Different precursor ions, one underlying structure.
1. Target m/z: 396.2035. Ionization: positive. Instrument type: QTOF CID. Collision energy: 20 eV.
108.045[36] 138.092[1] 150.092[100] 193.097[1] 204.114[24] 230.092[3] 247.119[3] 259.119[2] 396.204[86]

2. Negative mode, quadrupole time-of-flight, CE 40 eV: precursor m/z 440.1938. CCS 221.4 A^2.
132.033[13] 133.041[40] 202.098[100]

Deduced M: 395.1962 from 396.2035 as [M+H]+; 395.1956 from 440.1938 as [M+HCOO]-.
1. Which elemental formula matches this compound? C21H25N5O3
2. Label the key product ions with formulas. from the [M+HCOO]- precursor, 202.098 C11H12N3O-; 133.041 C7H5N2O-
3. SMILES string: CCCOc1ccc(CNC(=O)N2CCN(c3nc4ccccc4o3)CC2)cn1
